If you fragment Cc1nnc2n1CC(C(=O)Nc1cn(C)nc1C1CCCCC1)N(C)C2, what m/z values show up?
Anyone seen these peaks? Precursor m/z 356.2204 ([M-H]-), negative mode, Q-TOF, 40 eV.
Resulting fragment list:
95.0481 ... 100.0
107.0343 ... 7.6
108.0560 ... 17.9 C5H6N3-
123.0664 ... 84.5 C5H7N4-
151.0991 ... 33.3 C7H11N4-
205.0993 ... 23.5
233.1504 ... 6.1 C11H17N6-
261.1735 ... 26.6 C14H21N4O-
356.2213 ... 7.7 C18H26N7O-
